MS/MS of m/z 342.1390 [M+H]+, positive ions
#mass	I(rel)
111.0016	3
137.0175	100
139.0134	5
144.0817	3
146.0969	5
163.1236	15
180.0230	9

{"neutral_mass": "341.1310", "formula": "C17H19N5OS", "precursor_ion": "C17H20N5OS+", "smiles": "O=C(NCc1cn2ccsc2n1)N1CCC(c2ccncc2)CC1", "instrument": "Bruker timsTOF Pro 2", "collision_energy": "40 eV", "ccs": "186.4"}
